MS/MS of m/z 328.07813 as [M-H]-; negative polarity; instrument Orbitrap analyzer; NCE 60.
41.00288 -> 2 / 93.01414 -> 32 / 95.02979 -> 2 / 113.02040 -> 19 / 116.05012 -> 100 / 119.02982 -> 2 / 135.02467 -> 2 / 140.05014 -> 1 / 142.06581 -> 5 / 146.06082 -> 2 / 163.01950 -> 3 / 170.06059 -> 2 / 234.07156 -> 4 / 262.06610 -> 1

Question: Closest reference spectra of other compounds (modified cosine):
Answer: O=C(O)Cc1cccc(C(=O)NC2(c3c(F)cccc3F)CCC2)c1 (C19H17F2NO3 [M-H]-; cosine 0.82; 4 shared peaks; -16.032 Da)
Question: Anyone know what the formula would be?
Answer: C18H13F2NO3
Question: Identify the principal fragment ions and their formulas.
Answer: 116.05012 C8H6N-, 113.02040 C6H3F2-, 93.01414 C6H2F-
Question: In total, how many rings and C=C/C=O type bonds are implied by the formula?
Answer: 12
Question: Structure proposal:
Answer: O=C(CC(C(=O)O)c1c[nH]c2ccccc12)c1ccc(F)cc1F
Question: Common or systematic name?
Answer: Mitochonic acid 5
